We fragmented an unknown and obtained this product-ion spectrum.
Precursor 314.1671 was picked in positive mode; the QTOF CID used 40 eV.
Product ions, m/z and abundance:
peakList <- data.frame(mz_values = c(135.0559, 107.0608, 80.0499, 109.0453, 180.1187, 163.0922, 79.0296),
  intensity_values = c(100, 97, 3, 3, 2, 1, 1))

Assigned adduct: [M+H]+. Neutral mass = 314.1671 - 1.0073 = 313.1598 Da.
Mass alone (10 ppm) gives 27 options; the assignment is C18H20FN3O, error +2.5 ppm, RDBE 10.
Proposed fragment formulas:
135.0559 C7H7N2O+, loss of C11H14FN
107.0608 C6H7N2+, loss of C12H14FNO
80.0499 C5H6N+, loss of C13H15FN2O
These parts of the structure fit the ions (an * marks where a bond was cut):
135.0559 *C(=O)CCc1ccncn1
107.0608 *CCc1ccncn1
80.0499 *C1CCCCN1*
What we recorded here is 1-[2-(4-fluorophenyl)piperidin-1-yl]-3-(pyrimidin-4-yl)propan-1-one, with formula C18H20FN3O and SMILES N1(C(=O)CCc2ccncn2)CCCCC1c1ccc(F)cc1.
